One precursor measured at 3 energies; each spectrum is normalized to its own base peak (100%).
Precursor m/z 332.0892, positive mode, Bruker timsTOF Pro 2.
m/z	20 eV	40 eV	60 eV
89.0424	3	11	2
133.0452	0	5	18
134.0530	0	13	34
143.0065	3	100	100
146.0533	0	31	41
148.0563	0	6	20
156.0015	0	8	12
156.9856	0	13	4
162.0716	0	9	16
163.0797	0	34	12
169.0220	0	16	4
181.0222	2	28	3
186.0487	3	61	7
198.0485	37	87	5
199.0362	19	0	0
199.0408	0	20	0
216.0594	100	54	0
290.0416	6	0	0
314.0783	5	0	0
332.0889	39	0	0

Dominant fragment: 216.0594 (C10H12ClFNO+) at low energy, 143.0065 (C7H5ClF+) at high energy.
- Adduct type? [M+H]+
- Composition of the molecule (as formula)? C15H19ClFNO2S
- Annotated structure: CC(C)SCC(=O)NC1CCOC1c1ccc(Cl)c(F)c1
- Compound: rac-N-[(2R,3S)-2-(4-chloro-3-fluorophenyl)oxolan-3-yl]-2-(propan-2-ylsulfanyl)acetamide
